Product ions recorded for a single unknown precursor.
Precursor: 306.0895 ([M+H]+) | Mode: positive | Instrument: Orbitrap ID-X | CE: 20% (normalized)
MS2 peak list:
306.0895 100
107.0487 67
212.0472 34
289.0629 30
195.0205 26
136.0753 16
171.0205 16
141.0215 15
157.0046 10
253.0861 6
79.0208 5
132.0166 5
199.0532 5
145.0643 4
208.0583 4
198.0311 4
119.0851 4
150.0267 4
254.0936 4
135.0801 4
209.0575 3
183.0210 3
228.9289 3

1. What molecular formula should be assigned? C16H16ClNO3
2. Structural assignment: Oc1ccc(C2CNCCc3c2cc(O)c(O)c3Cl)cc1
3. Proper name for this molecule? fenoldopam
